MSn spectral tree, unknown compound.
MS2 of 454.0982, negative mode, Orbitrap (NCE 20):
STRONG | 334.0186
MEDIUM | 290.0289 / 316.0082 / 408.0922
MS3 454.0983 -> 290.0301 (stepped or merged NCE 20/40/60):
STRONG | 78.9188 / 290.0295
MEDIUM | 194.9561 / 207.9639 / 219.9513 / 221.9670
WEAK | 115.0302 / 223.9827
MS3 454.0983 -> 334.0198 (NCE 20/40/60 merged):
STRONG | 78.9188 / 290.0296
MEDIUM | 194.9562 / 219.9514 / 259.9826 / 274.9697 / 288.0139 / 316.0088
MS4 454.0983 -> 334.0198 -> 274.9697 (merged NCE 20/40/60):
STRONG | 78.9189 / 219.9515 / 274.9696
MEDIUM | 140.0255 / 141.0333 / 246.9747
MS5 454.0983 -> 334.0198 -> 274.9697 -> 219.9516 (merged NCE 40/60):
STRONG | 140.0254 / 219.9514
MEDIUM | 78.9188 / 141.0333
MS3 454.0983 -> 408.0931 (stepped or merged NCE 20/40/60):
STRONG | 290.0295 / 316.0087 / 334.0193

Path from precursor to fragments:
C19H25BrN3O5- -(C6H12O5)-> C13H13BrN3-
C19H25BrN3O5- -(C5H12O3)-> C14H13BrN3O2- -(C3H7O)-> C11H6BrN3O- -(C3H3O)-> C8H3BrN3-
C19H25BrN3O5- -(CH2O2)-> C18H23BrN3O3-
1. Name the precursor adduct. [M+HCOO]-
2. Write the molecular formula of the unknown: C18H24BrN3O3
3. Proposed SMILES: CC(C)(C)OC(=O)N1C2CCC(C2)C1C(=O)Nc1ccc(Br)cc1N
